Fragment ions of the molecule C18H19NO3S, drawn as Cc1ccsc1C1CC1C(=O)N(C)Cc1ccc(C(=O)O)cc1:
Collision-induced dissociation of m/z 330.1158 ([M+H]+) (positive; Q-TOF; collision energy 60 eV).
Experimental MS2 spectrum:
77.039:247[C6H5+] 79.054:58[C6H7+] 91.055:48[C7H7+] 97.011:62[C5H5S+] 103.054:48[C8H7+] 104.062:25[C8H8+] 107.050:999[C7H7O+] 135.027:59[C8H7S+] 135.045:167[C8H7O2+] 137.043:40[C8H9S+] 150.014:28[C8H6OS+]
